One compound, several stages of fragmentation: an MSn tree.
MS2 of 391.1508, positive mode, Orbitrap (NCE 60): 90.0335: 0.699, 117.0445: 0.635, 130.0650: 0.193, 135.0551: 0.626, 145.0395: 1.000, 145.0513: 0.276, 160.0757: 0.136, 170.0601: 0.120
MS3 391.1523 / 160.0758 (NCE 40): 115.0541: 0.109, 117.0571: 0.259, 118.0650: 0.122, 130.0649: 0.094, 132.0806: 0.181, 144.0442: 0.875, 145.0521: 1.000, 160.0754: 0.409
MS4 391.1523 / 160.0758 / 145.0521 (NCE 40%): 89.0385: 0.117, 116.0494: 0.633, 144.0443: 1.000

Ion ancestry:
C20H19N6O3+, minus C10H9N5O2 gives C10H10NO+, minus CH3 gives C9H7NO+
Q: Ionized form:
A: [M+H]+
Q: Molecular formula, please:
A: C20H18N6O3
Q: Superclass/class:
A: Benzenoids > Benzene and substituted derivatives > Benzoic acids and derivatives
Q: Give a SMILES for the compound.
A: N(C(=O)c1cccc(-n2cnnn2)c1)C(Cc1c[nH]c2ccccc12)C(=O)OC
